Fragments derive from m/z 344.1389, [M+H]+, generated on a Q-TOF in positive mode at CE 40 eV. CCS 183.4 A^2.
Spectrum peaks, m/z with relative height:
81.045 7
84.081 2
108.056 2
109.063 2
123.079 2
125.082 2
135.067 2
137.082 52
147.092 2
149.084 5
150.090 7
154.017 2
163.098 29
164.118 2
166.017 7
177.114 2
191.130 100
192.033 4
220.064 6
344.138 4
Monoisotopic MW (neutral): 343.1312
Q: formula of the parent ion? C16H19ClN7+
Annotated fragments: 191.130 C10H15N4+, 163.098 C8H11N4+, 137.082 C6H9N4+
Propose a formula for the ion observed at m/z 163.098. C8H11N4+
Q: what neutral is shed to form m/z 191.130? C6H4ClN3
Formula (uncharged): C16H18ClN7
Calculate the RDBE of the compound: 11
Which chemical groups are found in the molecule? aniline nitrogen; nitrile; pyridine; pyrrolidine; pyrimidine; aryl chloride
Deduced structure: N(C)c1cc(N2CCCC2CNc2ncc(C#N)cc2Cl)ncn1
Compound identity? 5-chloro-6-[({1-[6-(methylamino)pyrimidin-4-yl]pyrrolidin-2-yl}methyl)amino]pyridine-3-carbonitrile
